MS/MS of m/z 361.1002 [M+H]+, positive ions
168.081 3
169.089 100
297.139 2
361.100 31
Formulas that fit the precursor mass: C21H16N2O2S (-0.9 ppm), C11H21ClN2O9 (-1.8 ppm), C12H22ClFN2O5S (+2.0 ppm), C13H15ClF2N6O2 (+4.5 ppm); 62 CHNOPSFCl formulas within 5 ppm. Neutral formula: C21H16N2O2S. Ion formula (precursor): C21H17N2O2S+. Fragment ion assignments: 169.089 C12H11N+. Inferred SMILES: O=S(=O)(Nc1ccc(-c2ccccc2)cc1)c1cccc2cccnc12. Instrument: Orbitrap ID-X. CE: NCE 20/30/60 merged.
